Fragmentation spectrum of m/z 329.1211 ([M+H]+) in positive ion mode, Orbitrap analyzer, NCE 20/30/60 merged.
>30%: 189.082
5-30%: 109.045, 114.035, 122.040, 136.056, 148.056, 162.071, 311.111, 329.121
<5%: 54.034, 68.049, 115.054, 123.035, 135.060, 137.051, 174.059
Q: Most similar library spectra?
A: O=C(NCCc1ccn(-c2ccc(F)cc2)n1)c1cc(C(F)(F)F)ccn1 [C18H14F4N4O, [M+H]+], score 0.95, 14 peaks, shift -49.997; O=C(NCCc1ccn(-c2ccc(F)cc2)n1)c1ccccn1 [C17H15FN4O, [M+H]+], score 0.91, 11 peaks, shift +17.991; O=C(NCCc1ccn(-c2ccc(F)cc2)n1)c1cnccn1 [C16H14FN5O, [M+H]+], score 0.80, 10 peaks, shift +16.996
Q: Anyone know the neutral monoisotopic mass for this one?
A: 328.1136
Q: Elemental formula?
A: C17H14F2N4O
Q: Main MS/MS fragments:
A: 311.111 C17H13F2N4+; 189.082 C11H10FN2+; 109.045 C7H6F+
Q: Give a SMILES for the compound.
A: O=C(NCCc1ccn(-c2ccc(F)cc2)n1)c1ccc(F)cn1
